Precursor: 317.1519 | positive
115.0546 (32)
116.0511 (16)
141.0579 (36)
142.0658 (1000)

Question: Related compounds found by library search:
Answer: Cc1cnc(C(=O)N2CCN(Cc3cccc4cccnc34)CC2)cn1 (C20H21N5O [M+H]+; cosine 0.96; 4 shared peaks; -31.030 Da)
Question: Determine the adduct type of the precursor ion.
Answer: [M+H]+
Question: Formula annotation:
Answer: C18H16N6
Question: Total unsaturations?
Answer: 14
Question: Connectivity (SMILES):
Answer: c1cnc2c(CNc3ncnc4c3ncn4C3CC3)cccc2c1
Question: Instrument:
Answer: Bruker timsTOF Pro 2
Question: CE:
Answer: 40 eV
Question: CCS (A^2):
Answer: 171.4
